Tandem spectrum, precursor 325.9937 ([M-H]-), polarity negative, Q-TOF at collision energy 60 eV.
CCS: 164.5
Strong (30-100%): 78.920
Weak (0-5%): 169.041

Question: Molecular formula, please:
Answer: C15H10BrN3O
Question: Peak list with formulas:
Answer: 78.920 Br-
Question: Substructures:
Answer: amide, benzene ring, pyridine, aryl bromide
Question: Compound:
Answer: 5-bromo-N-(quinolin-5-yl)pyridine-3-carboxamide
Question: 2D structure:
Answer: c12cccc(NC(=O)c3cncc(Br)c3)c1cccn2
